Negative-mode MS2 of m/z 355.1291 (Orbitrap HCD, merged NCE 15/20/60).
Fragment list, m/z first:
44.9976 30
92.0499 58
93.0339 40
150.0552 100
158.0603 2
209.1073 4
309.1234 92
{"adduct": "[M+HCOO]-", "neutral_mass": "310.1317", "precursor_ion": "C19H19N2O5-", "fragments": "309.1234 C18H17N2O3-; 150.0552 C8H8NO2-; 93.0339 C6H5O-; 92.0499 C6H6N-", "neutral_losses": "CH2O2 (formic acid from the adduct) to 309.1234", "formula": "C18H18N2O3", "rdbe": "11", "groups": "amide; lactam; benzene ring", "smiles": "O=C(COc1ccccc1)NC1CC(=O)N(c2ccccc2)C1"}
